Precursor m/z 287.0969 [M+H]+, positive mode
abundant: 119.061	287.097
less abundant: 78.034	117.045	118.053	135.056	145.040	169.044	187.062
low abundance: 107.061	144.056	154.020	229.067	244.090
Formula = C14H14N4OS
Precursor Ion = C14H15N4OS+
Rdbe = 10
Groups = amide, pyridine, imidazole, thiazole
Smiles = CCc1nc(NC(=O)c2ccc3nccn3c2)sc1C
Instrument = Bruker timsTOF Pro 2
Collision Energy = stepped 20/40/60 eV
Ccs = 169.7
